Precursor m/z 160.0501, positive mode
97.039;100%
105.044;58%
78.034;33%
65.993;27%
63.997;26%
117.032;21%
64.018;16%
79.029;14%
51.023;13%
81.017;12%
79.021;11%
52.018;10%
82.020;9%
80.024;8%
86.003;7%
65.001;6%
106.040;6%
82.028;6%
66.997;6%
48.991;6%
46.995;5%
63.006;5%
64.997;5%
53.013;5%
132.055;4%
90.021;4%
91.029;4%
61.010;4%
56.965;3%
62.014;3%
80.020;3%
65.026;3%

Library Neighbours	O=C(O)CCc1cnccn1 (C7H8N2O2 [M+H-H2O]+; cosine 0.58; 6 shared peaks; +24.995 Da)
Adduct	[M+H-H2O]+
Neutral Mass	177.0538
Formula	C8H7N3O2
Precursor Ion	C8H6N3O+
Groups	carboxylic acid; pyrazole; pyrimidine
Smiles	Cc1nn2cccnc2c1C(=O)O
Name	2-methylpyrazolo[1,5-a]pyrimidine-3-carboxylic acid
Instrument	Orbitrap ID-X
Collision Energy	60% (normalized)
